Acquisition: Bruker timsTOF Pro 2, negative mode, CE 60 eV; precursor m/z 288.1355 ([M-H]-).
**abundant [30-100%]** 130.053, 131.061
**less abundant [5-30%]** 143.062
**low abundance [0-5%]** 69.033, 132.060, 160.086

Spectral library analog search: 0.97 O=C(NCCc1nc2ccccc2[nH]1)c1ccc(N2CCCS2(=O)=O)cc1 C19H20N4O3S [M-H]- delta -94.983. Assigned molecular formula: C15H19N3O3. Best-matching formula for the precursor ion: C15H18N3O3-. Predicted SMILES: c1cccc2nc(CCNC(=O)C3(O)CCOCC3)[nH]c12.
